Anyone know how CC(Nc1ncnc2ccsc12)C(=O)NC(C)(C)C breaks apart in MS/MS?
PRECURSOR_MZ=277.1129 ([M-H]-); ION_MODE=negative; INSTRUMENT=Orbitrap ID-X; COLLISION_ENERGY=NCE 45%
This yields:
135.0017	47
150.0125	100
176.0282	9
178.0439	8
204.0229	12
277.1125	7
